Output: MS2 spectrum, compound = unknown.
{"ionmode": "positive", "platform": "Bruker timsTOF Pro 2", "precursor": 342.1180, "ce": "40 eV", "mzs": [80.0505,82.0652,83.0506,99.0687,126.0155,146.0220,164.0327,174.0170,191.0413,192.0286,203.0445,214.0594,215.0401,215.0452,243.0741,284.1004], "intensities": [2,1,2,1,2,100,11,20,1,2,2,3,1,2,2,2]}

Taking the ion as [M+H]+, the neutral mass is 342.1180 - 1.0073 = 341.1107 Da.
formula_candidates=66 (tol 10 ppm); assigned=C14H14F3N5O2; error=+2.2 ppm; rdbe=9
Fragment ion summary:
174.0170 C7H3F3NO+, loss of C7H12N4O
146.0220 C6H3F3N+, loss of C8H12N4O2
Taken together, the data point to 3-[(1H-1,2,3-triazol-1-yl)methyl]-1-[5-(trifluoromethyl)pyridine-2-carbonyl]pyrrolidin-3-ol (C14H14F3N5O2; O=C(c1ccc(C(F)(F)F)cn1)N1CCC(O)(Cn2ccnn2)C1).
